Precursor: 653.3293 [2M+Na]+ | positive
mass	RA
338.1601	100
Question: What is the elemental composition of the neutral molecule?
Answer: C16H21N5O2
Question: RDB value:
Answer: 9
Question: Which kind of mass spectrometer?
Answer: Bruker timsTOF Pro 2
Question: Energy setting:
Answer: 20 eV
Question: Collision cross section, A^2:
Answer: 246.6
